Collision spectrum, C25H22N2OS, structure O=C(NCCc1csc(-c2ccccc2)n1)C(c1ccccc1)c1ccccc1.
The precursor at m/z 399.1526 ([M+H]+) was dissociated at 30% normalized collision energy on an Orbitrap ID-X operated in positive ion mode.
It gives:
167.0857 (999) 205.0795 (798) 188.0530 (635) 176.0531 (171) 399.1524 (147) 212.1079 (26).
